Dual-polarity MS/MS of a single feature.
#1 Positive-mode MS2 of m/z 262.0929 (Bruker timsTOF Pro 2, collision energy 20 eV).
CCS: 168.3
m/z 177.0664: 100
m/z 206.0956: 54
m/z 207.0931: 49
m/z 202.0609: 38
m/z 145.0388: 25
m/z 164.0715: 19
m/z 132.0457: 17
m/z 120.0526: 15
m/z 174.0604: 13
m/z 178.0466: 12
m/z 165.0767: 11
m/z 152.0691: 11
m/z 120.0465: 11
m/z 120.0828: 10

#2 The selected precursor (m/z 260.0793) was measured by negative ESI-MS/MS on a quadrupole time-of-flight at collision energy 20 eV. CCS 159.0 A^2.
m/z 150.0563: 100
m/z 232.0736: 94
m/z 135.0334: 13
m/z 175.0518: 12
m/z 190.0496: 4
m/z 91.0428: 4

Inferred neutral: 261.0856 from 262.0929 as [M+H]+; 261.0866 from 260.0793 as [M-H]-
FORMULA	C11H11N5O3
FRAGMENTS	from the [M+H]+ precursor, 164.0715 C9H10NO2+, 152.0691 C8H10NO2+, 132.0457 C8H6NO+
SMILES	COC(=O)c1ccc(NC(=O)Cn2cnnn2)cc1
NAME	methyl 4-[2-(1H-1,2,3,4-tetrazol-1-yl)acetamido]benzoate
